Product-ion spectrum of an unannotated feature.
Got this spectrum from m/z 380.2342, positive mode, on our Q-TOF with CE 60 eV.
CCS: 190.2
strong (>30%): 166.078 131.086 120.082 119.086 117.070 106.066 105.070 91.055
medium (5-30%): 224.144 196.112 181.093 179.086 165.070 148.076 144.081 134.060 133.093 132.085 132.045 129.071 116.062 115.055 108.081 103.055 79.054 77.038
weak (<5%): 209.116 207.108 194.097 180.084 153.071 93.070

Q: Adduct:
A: [M+H]+
Q: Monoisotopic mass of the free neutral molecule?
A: 379.2260
Q: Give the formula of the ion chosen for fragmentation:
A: C23H30N3O2+
Q: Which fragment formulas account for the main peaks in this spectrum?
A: 131.086 C10H11+, 106.066 C7H8N+, 91.055 C7H7+
Q: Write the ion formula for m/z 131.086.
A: C10H11+
Q: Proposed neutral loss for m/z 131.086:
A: C13H19N3O2
Q: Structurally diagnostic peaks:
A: 91.055 = benzyl/tropylium
Q: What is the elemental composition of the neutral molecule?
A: C23H29N3O2
Q: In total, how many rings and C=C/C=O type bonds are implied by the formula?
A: 11
Q: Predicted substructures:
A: amide, tertiary amine, benzene ring, pyrrolidine
Q: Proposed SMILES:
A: Cc1ccccc1C(C)CC(=O)Nc1cccc(CN2CCCC2C(N)=O)c1
Q: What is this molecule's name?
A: 1-({3-[3-(2-methylphenyl)butanamido]phenyl}methyl)pyrrolidine-2-carboxamide
